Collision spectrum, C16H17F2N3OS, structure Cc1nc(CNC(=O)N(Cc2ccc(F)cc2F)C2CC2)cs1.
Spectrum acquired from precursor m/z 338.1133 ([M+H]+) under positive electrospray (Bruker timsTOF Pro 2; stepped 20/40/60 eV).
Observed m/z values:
mz,intensity,formula
70.996,3,
101.020,3,
107.030,2,C7H4F+
112.022,42,
127.036,100,C7H5F2+
155.028,47,C6H7N2OS+
184.094,28,C10H12F2N+
338.115,10,C16H18F2N3OS+
CCS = 173.0
